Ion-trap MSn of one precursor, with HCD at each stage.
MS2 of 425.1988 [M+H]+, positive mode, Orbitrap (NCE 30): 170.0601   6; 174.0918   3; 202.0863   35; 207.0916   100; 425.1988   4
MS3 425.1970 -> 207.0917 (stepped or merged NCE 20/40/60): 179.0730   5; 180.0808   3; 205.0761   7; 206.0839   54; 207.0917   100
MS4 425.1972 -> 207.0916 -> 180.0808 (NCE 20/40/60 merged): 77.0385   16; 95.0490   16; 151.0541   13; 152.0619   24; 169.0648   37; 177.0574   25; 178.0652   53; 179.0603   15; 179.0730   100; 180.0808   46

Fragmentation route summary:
C26H25N4O2+ -(C12H14N2O2)-> C14H11N2+ -(CHN)-> C13H10N+
Elemental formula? C26H24N4O2
Proper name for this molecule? N-[1H-benzimidazol-2-yl(phenyl)methyl]-1-(2-methoxyethyl)-1H-indole-2-carboxamide
Elucidated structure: C(=O)(NC(c1ccccc1)c1nc2ccccc2[nH]1)c1cc2ccccc2n1CCOC
